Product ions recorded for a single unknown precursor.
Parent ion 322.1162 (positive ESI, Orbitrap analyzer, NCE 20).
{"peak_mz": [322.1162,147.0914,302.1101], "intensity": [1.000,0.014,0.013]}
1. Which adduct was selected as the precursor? [M+H]+
2. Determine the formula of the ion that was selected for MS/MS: C16H15F3N3O+
3. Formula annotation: C16H14F3N3O
4. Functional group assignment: amide, pyridine, pyrrolidine, trifluoromethyl
5. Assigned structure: O=C(c1ccc(C(F)(F)F)nc1)N1CCCC1c1cccnc1
